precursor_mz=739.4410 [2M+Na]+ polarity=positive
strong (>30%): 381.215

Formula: C21H30N2O3
Precursor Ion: C42H60N4NaO6+
Fragments: 381.215 C21H30N2NaO3+
Instrument: Bruker timsTOF Pro 2
Collision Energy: 20 eV
Ccs: 285.2
